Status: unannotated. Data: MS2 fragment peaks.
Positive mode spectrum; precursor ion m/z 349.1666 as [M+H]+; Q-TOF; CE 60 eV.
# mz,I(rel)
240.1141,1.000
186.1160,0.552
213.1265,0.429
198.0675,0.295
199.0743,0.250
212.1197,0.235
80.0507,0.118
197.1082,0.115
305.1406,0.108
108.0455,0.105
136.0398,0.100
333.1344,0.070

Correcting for [M+H]+, the parent compound comes out at 349.1666 - 1.0073 = 348.1593 Da.
63 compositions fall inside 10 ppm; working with C20H20N4O2 (+2.0 ppm; RDBE 13).
Fragment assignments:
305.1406 C18H17N4O+, loss of C2H4O
240.1141 C14H14N3O+, loss of C6H7NO
212.1197 C13H14N3+, loss of C7H7NO2
198.0675 C11H8N3O+, loss of C9H13NO
197.1082 C13H13N2+, loss of C7H8N2O2
186.1160 C12H14N2+, loss of C8H7N2O2
136.0398 C7H6NO2+, loss of C13H15N3
108.0455 C6H6NO+, loss of C14H15N3O
80.0507 C5H6N+, loss of C15H15N3O2
Assign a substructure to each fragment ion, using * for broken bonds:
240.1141 *C(=O)Nc1cccc(-c2cn3c(n2)CCCC3)c1
212.1197 *Nc1cccc(-c2cn3c(n2)CCCC3)c1
197.1082 *c1cccc(-c2cn3c(n2)CCCC3)c1
136.0398 *C(=O)c1ccn(C)c(=O)c1
Our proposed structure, Cn1ccc(C(=O)Nc2cccc(-c3cn4c(n3)CCCC4)c2)cc1=O, matches the formula C20H20N4O2.
